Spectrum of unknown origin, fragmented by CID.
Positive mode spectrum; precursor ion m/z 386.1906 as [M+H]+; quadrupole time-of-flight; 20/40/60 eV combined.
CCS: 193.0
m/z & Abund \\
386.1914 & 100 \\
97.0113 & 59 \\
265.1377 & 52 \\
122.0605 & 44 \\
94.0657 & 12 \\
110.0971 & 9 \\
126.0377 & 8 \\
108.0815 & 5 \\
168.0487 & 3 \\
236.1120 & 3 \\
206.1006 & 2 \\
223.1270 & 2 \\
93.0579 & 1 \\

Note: [M+H]+ assumed; M = 386.1906 - 1.0073 = 385.1833 Da.
Taking C21H27N3O2S from the 73 candidates at 10 ppm (+2.4 ppm error, RDBE 10).
Observed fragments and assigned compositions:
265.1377 C14H21N2OS+, loss of C7H7NO
122.0605 C7H8NO+, loss of C14H20N2OS
110.0971 C7H12N+, loss of C14H16N2O2S
97.0113 C5H5S+, loss of C16H23N3O2
94.0657 C6H8N+, loss of C15H20N2O2S
Explained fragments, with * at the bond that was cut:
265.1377 *N1CCC2(CC1)CC2N(Cc1ccsc1)C(C)=O
122.0605 *Cc1nc(C)ccc1O
110.0971 *C1CC12CCN(*)CC2
97.0113 *Cc1ccsc1
On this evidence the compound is N-{6-[(3-hydroxy-6-methylpyridin-2-yl)methyl]-6-azaspiro[2.5]octan-1-yl}-N-[(thiophen-3-yl)methyl]acetamide (C21H27N3O2S), SMILES CC(=O)N(Cc1ccsc1)C1CC12CCN(Cc1nc(C)ccc1O)CC2.
